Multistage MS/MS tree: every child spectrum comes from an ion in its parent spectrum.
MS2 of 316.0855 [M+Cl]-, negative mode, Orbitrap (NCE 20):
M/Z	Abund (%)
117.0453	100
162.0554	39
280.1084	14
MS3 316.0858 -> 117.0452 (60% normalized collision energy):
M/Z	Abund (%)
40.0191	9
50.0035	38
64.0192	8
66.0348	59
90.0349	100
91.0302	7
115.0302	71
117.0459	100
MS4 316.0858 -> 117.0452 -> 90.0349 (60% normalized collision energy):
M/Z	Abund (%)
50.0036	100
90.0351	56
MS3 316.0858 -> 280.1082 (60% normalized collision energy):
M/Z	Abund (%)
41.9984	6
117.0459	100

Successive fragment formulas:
C16H15ClN3O2- -(C9H10ClNO2)-> C7H5N2- -(CHN)-> C6H4N-
C16H15ClN3O2- -(ClH)-> C16H14N3O2-
1. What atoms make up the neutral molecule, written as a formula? C16H15N3O2
2. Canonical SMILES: N#Cc1ccc(NC(=O)NCC(O)c2ccccc2)cc1
